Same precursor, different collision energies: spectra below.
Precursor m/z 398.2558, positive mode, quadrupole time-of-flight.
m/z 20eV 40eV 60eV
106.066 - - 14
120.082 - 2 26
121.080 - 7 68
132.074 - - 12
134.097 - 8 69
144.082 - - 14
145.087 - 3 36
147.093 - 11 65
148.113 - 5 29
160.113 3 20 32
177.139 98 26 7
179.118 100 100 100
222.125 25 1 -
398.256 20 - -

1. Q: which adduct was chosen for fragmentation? [M+H]+
2. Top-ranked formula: C22H31N5O2
3. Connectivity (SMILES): COCCn1cc2c(n1)C(NC(=O)N1Cc3ccccc3N(C)CC1C)CCC2
